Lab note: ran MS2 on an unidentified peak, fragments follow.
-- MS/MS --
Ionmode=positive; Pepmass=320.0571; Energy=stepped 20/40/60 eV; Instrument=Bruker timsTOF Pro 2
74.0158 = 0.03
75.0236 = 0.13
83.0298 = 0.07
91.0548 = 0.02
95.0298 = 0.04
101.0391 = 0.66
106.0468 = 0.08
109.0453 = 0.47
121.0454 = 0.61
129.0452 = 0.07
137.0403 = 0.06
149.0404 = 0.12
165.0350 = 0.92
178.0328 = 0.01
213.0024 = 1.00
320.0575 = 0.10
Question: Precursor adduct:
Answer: [M+H]+
Question: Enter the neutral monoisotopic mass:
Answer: 319.0490
Question: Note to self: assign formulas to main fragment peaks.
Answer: 213.0024 C9H6FO3S+, 121.0454 C8H6F+, 109.0453 C7H6F+, 106.0468 C4H6F2N+, 101.0391 C8H5+
Question: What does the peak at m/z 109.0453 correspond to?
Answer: C7H6F+
Question: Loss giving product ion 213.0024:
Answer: C4H7F2N
Question: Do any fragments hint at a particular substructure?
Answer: 109.0453 = fluorobenzyl
Question: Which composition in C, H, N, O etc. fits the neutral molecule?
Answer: C13H12F3NO3S
Question: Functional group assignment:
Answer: sulfonamide, benzene ring, pyrrolidine, furan, aryl fluoride
Question: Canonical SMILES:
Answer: Cc1c(S(=O)(=O)N2CC(F)C(F)C2)oc2ccc(F)cc12
